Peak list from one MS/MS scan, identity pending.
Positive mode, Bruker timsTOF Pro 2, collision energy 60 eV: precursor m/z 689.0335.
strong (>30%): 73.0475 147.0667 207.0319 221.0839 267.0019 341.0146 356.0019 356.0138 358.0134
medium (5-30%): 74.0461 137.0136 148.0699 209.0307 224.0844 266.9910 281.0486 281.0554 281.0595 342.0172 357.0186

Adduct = [2M+Na]+
Neutral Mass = 333.0226
Formula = C16H12ClNO3S
Rdbe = 11
Groups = sulfone; benzene ring; aryl chloride
Name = 4-[(benzenesulfonyl)methyl]-2-(3-chlorophenyl)-1,3-oxazole
Smiles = c1cccc(S(=O)(=O)Cc2coc(-c3cccc(Cl)c3)n2)c1
